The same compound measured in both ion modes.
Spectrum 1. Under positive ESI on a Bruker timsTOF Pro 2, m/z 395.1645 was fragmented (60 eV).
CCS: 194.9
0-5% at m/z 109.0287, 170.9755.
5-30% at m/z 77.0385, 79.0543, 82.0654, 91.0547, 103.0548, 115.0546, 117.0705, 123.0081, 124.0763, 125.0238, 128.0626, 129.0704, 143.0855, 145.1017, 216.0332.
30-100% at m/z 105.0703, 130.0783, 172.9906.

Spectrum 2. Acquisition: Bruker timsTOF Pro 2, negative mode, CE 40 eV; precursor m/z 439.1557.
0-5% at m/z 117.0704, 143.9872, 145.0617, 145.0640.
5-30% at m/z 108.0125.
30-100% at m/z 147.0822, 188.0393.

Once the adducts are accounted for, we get 394.1572 from 395.1645 as [M+H]+; 394.1575 from 439.1557 as [M+HCOO]-.
{"formula": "C19H26N2O5S", "fragments": "from the [M+HCOO]- precursor, 188.0393 C7H10NO3S-; 147.0822 C10H11O-; 145.0640 C10H9O-; 143.9872 C5H4O3S-; 108.0125 C2H6NO2S-", "smiles": "C(CO)(CNC(=O)c1cc(S(=O)(=O)N(C)C)c(C)o1)Cc1ccc(C)cc1"}
